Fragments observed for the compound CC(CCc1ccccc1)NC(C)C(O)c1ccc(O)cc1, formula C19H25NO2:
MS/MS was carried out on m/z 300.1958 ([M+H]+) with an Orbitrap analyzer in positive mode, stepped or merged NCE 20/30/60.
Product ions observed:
abundant	282.1851, 150.0914, 105.0697, 91.0541
less abundant	300.1958, 178.1228, 150.1275, 135.0805, 133.0648, 79.0540, 56.0493
low abundance	107.0491
